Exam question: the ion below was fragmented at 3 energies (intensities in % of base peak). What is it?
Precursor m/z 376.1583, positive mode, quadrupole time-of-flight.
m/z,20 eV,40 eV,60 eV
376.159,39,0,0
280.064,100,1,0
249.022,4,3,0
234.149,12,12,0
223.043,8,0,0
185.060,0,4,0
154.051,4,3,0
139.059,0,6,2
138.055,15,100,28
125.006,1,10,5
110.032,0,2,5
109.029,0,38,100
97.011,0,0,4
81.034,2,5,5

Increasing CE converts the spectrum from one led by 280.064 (C13H14NO4S+) to one led by 109.029 (C6H5O2+).
adduct: [M+H]+
fragments: 280.064 C13H14NO4S+, 234.149 C14H20NO2+, 138.055 C7H8NO2+, 125.006 C6H5OS+, 109.029 C6H5O2+
formula: C20H25NO4S
smiles: CC1CCC(N(C)C(=O)c2occc2CS(=O)(=O)c2ccccc2)CC1
